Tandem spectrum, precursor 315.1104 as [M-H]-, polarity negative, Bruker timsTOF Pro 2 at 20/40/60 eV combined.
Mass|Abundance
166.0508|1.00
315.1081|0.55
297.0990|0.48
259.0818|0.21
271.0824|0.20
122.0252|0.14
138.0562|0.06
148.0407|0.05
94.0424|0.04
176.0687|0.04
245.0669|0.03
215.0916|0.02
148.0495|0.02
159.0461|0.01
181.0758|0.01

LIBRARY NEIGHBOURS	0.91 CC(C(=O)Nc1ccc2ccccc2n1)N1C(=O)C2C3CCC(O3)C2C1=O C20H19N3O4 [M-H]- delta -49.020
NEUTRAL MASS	316.1172
CANDIDATE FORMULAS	C9H22Cl2N6O2 (-1.4 ppm), C15H16N4O4 (+1.6 ppm), C14H20O8 (+5.9 ppm); 50 CHNOPSFCl formulas within 10 ppm
FORMULA	C15H16N4O4
FRAGMENTS	297.0990 C15H13N4O3-; 259.0818 C12H11N4O3-; 166.0508 C8H8NO3-
SMILES	CC(C(=O)Nc1cncnc1)N1C(=O)C2C3CCC(O3)C2C1=O
NAME	2-{3,5-dioxo-10-oxa-4-azatricyclo[5.2.1.0,2,6]decan-4-yl}-N-(pyrimidin-5-yl)propanamide
